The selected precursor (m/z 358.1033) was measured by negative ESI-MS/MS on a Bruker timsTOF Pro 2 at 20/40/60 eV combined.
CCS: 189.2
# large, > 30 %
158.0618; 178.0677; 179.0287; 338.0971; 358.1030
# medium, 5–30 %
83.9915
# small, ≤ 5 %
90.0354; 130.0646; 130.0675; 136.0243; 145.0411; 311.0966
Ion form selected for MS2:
[M-H]-
Exact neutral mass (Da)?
359.1104
Candidate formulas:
C12H26ClN3O3S2 (+0.5 ppm), C18H18FN3O2S (+0.6 ppm), C10H14F5N7O2 (-6.5 ppm), C13H16ClF2N7O (+9.1 ppm); 90 CHNOPSFCl formulas within 10 ppm
Elemental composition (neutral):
C18H18FN3O2S
What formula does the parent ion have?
C18H17FN3O2S-
Which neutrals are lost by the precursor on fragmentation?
FH (hydrogen fluoride) to 338.0971
IHD?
11
Structure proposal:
c1cnc(C(NC(=O)c2cc(N3CCCC3=O)ccc2F)C2CC2)s1
